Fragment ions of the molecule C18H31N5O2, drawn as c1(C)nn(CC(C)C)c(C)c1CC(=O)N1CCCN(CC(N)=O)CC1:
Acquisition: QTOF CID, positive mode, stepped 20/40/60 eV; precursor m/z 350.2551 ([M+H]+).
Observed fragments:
strong [above 30% of base peak]: 109.077 [C6H9N2+]	165.139 [C10H17N2+]	350.255 [C18H32N5O2+] | medium [5-30%]: 113.108 [C6H13N2+]	158.129 [C7H16N3O+]	262.192 [C15H24N3O+] | weak [below 5%]: 193.133 [C11H17N2O+]	250.193 [C14H24N3O+]
CCS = 183.2
